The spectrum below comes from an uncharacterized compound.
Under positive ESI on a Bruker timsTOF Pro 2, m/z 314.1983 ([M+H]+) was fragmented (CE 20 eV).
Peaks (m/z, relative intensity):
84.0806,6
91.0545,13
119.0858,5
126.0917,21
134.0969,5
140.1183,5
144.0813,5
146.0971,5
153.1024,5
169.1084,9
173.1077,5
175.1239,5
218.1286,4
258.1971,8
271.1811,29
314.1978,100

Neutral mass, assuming [M+H]+: 314.1983 - 1.0073 = 313.1910 Da.
Got 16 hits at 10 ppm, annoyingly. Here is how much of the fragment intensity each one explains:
C14H24FN5O2 -1.2 ppm, 89%
C17H23N5O +2.4 ppm, 100%
C15H28N3O2P -2.8 ppm, 76%
C16H28ClN3O -3.4 ppm, 68%
Final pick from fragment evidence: C17H23N5O, at +2.4 ppm, RDBE 9.
Going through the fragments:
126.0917 C7H12NO+, loss of C10H12N4
119.0858 C9H11+, loss of C8H13N5O
91.0545 C7H7+, loss of C10H17N5O; benzyl/tropylium
84.0806 C5H10N+, loss of C12H14N4O
Pieces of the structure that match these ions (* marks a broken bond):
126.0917 *CC(=O)NCC1CCC1
119.0858 *CCCc1ccccc1
91.0545 *Cc1ccccc1
84.0806 *NCC1CCC1
Structure: O=C(Cn1nnnc1CCCc1ccccc1)NCC1CCC1 (C17H23N5O).
